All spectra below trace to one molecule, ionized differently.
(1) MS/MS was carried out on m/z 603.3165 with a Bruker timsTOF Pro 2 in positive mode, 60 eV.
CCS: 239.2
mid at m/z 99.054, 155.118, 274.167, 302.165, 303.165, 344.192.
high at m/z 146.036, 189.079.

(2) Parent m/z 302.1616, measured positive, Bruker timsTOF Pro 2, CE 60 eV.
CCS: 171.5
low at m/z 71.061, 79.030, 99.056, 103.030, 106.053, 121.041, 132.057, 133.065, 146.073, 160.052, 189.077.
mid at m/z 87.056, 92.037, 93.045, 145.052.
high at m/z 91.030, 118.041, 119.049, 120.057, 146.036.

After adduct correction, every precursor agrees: 301.1546 from 603.3165 as [2M+H]+, 301.1543 from 302.1616 as [M+H]+.
Molecular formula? C15H19N5O2
Identify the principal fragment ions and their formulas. from the [2M+H]+ precursor, 274.167 C14H20N5O+, 189.079 C9H9N4O+, 155.118 C8H15N2O+, 146.036 C7H4N3O+, 99.054 C4H7N2O+
Molecular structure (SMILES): CC(C)CC1C(=O)NCCN1C(=O)c1cnc2cccnn12
